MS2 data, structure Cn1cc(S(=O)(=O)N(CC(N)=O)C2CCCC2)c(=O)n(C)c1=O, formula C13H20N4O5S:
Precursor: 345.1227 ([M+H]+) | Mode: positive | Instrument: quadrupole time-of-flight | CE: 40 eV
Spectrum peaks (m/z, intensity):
127.0512 6 C5H7N2O2+
141.0668 6 C6H9N2O2+
155.0462 5
187.0178 3 C6H7N2O3S+
203.0127 100 C6H7N2O4S+
205.0096 7
221.0233 4
232.0392 15 C7H10N3O4S+
Collision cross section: 174.8
